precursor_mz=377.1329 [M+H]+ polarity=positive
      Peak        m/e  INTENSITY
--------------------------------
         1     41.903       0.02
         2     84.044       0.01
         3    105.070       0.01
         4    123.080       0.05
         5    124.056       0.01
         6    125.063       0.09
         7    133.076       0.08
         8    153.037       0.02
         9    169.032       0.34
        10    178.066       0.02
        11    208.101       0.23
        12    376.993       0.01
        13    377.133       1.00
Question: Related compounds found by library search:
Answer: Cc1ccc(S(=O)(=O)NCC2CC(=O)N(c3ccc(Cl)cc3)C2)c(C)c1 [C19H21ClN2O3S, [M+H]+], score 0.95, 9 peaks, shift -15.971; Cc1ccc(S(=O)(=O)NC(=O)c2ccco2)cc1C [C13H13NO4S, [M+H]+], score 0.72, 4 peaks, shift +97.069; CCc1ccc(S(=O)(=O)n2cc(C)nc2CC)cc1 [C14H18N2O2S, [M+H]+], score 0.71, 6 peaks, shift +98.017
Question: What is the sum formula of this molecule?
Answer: C19H21FN2O3S
Question: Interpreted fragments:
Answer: 169.032 C8H9O2S+
Question: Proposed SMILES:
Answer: c1(F)ccc(N2CC(CNS(=O)(=O)c3ccc(C)c(C)c3)CC2=O)cc1
Question: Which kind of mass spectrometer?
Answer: Orbitrap ID-X
Question: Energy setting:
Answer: NCE 20%
